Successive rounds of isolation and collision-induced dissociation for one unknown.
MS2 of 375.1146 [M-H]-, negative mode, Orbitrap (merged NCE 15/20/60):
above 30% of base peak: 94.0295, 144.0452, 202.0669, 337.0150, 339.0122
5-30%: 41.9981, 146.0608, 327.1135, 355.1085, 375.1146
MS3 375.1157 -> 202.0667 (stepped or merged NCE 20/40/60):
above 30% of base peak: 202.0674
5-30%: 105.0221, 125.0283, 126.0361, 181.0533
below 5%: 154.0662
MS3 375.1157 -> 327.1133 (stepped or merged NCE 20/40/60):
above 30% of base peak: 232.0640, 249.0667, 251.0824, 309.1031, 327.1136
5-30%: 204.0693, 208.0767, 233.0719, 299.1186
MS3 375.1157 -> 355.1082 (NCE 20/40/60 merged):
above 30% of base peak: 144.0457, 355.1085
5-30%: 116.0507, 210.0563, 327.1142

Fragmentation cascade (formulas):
C22H16FN2O3- -(C7H8FNO3)-> C15H8N-
C22H16FN2O3- -(CHFO)-> C21H15N2O2-
C22H16FN2O3- -(FH)-> C22H15N2O3-
- What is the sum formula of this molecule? C22H17FN2O3
- Give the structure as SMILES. c1(Oc2ccccc2)cccc(F)c1NC(=O)C1CC(=O)Nc2ccccc21
